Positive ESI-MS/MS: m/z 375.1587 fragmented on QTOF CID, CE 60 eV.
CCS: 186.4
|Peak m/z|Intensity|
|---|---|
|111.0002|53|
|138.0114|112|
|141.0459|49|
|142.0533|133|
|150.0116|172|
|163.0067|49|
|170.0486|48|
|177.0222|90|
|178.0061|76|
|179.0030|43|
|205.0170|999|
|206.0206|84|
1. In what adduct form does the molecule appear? [M+H]+
2. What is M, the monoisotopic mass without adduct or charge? 374.1510
3. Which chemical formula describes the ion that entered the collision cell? C19H24ClN4O2+
4. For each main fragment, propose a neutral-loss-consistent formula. 205.0170 C10H6ClN2O+, 177.0222 C9H6ClN2+, 142.0533 C9H6N2+
5. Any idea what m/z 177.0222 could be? C9H6ClN2+
6. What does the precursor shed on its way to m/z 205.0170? C9H18N2O
7. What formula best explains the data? C19H23ClN4O2
8. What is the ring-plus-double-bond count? 10
9. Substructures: amide; tertiary amine; benzene ring; piperidine; morpholine; pyrazole; aryl chloride
10. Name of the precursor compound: 4-{1-[1-(2-chlorophenyl)-1H-pyrazole-4-carbonyl]piperidin-4-yl}morpholine
11. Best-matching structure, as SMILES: O=C(c1cnn(-c2ccccc2Cl)c1)N1CCC(N2CCOCC2)CC1
